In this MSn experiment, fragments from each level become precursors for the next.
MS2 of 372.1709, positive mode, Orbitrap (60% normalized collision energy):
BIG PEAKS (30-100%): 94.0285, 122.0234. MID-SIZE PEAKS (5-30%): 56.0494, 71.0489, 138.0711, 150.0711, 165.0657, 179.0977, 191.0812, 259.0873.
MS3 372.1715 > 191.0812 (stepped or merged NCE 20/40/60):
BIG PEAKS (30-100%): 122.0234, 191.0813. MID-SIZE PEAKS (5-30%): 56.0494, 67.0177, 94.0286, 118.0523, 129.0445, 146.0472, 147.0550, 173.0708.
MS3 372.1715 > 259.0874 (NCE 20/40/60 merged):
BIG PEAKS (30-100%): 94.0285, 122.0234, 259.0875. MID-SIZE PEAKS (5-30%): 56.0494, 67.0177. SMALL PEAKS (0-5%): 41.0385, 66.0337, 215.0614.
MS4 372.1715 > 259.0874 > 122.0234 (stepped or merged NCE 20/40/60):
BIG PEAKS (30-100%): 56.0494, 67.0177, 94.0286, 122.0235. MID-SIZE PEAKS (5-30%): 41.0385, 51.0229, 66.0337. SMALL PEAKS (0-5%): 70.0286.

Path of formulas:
C20H23FN3O3+ -(C10H12FNO)-> C10H11N2O2+
1. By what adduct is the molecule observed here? [M+H]+
2. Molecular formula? C20H22FN3O3
3. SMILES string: O=C(c1ccnc(OC2CCOC2)c1)N1CCN(c2ccc(F)cc2)CC1
